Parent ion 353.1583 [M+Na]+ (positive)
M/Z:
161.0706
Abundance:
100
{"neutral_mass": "330.1692", "formula": "C17H22N4O3", "smiles": "Cn1c(=O)n(CCC(=O)N2CCCC(C(N)=O)C2)c2ccccc21", "instrument": "Orbitrap ID-X", "collision_energy": "NCE 60%"}
